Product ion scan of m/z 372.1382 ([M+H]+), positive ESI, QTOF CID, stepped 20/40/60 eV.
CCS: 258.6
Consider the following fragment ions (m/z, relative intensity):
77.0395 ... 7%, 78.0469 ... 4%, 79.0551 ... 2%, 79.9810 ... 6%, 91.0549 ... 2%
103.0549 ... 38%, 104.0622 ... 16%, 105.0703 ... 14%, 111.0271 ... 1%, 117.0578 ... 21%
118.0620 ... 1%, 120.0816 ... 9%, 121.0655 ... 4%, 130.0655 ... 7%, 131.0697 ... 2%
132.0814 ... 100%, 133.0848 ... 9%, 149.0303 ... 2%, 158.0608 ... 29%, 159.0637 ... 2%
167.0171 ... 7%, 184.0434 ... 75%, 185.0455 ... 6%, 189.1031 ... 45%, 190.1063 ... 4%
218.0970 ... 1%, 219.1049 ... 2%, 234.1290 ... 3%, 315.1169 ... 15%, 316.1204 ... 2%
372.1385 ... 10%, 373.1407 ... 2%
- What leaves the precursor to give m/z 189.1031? C8H9NO2S
- Class-specific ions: 77.0395 = phenyl
- What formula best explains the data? C19H21N3O3S
- Please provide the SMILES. C(C)(c1cccc(S(N)(=O)=O)c1)N(C)C(=O)c1cc2ccc(C)cc2[nH]1
